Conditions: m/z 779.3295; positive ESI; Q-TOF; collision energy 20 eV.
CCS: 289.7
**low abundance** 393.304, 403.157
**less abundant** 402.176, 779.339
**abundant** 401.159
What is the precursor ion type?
[2M+Na]+
Predicted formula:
C21H22N4O3
Which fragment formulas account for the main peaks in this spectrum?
401.159 C21H22N4NaO3+
